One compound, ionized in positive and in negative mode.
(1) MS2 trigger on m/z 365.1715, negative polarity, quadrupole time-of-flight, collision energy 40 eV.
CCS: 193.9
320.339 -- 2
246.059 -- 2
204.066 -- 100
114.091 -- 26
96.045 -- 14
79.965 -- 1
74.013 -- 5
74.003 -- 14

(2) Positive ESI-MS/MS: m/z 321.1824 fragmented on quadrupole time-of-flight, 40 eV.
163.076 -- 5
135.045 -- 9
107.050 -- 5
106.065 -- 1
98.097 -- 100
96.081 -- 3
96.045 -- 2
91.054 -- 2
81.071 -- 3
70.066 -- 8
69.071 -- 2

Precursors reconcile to 320.1733 from 365.1715 as [M+HCOO]-, 320.1751 from 321.1824 as [M+H]+.
Question: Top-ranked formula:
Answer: C17H24N2O4
Question: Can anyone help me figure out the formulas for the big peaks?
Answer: from the [M+H]+ precursor, 163.076 C10H11O2+; 135.045 C8H7O2+; 107.050 C7H7O+; 98.097 C6H12N+; 70.066 C4H8N+
Question: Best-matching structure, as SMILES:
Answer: CCOC(=O)c1ccc(CNC(=O)N2CCCC(C)(O)C2)cc1
Question: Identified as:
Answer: ethyl 4-{[(3-hydroxy-3-methylpiperidine-1-carbonyl)amino]methyl}benzoate
